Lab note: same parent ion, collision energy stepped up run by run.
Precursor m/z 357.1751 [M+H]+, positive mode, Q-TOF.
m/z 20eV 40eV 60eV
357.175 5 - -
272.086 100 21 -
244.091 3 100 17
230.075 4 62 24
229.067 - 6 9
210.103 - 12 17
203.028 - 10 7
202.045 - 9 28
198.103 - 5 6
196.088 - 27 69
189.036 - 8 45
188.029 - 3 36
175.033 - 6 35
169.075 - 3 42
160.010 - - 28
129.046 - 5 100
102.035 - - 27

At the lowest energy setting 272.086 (C14H14N3OS+) is the base peak; at the highest, 129.046 (C8H5N2+) is.
fragments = 272.086 C14H14N3OS+, 244.091 C13H14N3S+, 230.075 C12H12N3S+, 202.045 C10H8N3S+, 196.088 C12H10N3+, 188.029 C9H6N3S+, 175.033 C9H7N2S+, 169.075 C11H9N2+
formula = C19H24N4OS
smiles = CC1CC(NC(=O)CSc2nc3ccccc3nc2N2CCCC2)C1
name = N-(3-methylcyclobutyl)-2-{[3-(pyrrolidin-1-yl)quinoxalin-2-yl]sulfanyl}acetamide
